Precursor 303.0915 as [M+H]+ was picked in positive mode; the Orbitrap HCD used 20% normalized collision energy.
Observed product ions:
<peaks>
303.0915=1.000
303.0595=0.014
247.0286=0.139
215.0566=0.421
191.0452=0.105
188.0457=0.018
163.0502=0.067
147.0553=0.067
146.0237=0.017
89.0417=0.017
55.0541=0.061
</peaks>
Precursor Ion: C14H15N4O2S+
Fragments: 247.0286 C10H7N4O2S+; 215.0566 C10H7N4O2+; 55.0541 C4H7+
Formula: C14H14N4O2S
Groups: thioether, benzene ring, pyrimidine
Smiles: CCCCSc1nc(=O)c2nc3ccccc3c(=O)n2[nH]1
